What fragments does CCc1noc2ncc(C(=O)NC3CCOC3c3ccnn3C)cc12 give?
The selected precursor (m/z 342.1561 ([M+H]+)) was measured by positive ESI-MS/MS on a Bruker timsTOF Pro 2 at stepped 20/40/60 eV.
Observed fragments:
342.1567 860
324.1463 158
260.1038 165
175.0508 728
168.1139 122
151.0872 377
150.1033 287
147.0196 999
119.0245 225
91.0296 76
83.0613 101
